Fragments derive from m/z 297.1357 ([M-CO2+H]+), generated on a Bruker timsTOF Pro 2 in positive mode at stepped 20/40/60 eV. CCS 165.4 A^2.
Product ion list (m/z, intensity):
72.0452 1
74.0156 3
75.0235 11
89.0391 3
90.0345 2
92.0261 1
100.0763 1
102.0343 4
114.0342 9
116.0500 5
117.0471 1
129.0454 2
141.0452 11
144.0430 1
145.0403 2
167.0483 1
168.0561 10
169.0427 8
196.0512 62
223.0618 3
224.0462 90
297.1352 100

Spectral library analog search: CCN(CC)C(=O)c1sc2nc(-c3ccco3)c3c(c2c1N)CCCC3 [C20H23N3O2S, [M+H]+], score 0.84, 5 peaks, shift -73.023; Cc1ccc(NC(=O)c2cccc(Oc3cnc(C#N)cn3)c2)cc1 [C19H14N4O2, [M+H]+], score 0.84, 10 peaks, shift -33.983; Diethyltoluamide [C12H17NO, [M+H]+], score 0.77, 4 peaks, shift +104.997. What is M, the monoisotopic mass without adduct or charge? 340.1190. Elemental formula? C16H21ClN2O4. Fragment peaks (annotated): 224.0462 C11H11ClNO2+, 196.0512 C10H11ClNO+, 169.0427 C9H10ClO+, 168.0561 C9H11ClN+, 75.0235 C6H3+. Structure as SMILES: CCC(NC(=O)CN1CCOCC1)(C(=O)O)c1ccc(Cl)cc1. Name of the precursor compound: 2-(4-chlorophenyl)-2-[2-(morpholin-4-yl)acetamido]butanoic acid.
